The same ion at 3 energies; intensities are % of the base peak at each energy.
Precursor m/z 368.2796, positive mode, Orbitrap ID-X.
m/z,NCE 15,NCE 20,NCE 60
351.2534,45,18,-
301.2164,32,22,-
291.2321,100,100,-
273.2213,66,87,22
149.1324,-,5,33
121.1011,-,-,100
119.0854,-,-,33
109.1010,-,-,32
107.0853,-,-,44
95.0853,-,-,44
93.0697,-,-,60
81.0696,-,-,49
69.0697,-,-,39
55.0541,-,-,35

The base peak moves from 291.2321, C19H31O2+, at the lowest energy to 121.1011, C9H13+, at the highest.
Which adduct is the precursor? [M+NH4]+
Identify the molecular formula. C21H34O4
Which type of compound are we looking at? Diterpenoids
Structure, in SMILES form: C=C1CCC2C(C)(C(=O)OC)CCCC2(C)C1CCC(C)CC(=O)O
Which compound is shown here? 1-Naphthalenepentanoic acid, decahydro-5-(methoxycarbonyl)-beta,5,8a-trimethyl-2-methylene-
Commonly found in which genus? Pinus
